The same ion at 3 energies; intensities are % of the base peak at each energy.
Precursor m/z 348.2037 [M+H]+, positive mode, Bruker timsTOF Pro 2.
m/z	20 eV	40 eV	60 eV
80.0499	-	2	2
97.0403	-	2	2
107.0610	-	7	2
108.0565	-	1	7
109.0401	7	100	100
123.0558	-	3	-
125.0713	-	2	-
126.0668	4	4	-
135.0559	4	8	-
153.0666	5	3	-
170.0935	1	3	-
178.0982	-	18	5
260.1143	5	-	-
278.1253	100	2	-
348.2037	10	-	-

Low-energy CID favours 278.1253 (C12H16N5O3+), whereas high-energy CID favours 109.0401 (C5H5N2O+).
Main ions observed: 278.1253 C12H16N5O3+; 178.0982 C9H12N3O+; 109.0401 C5H5N2O+. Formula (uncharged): C17H25N5O3. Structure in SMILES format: CCC(CC)n1nc(C)cc1C(=O)NC1COCC1Oc1cn[nH]c1. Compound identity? 3-methyl-1-(pentan-3-yl)-N-[(3S,4S)-4-(1H-pyrazol-4-yloxy)oxolan-3-yl]-1H-pyrazole-5-carboxamide.
